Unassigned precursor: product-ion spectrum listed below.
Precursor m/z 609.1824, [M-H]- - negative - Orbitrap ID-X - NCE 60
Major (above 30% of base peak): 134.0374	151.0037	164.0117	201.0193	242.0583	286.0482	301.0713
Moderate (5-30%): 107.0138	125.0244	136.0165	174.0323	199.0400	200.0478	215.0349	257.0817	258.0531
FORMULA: C28H34O15
NAME: hesperidin
SMILES: COc1ccc(C2CC(=O)c3c(O)cc(OC4OC(COC5OC(C)C(O)C(O)C5O)C(O)C(O)C4O)cc3O2)cc1O
